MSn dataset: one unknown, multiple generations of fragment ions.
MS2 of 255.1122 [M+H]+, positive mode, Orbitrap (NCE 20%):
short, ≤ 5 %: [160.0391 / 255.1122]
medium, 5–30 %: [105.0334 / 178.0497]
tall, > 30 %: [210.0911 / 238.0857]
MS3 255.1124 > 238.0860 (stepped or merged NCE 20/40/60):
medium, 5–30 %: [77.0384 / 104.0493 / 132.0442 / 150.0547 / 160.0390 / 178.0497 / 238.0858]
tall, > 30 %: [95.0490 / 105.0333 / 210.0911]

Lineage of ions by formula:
C15H15N2O2+ -(H3N)-> C15H12NO2+
From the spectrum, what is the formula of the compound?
C15H14N2O2
Output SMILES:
C(N)(=O)Cc1cccc(C(=O)c2ccccc2)c1N
Substance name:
Nepafenac
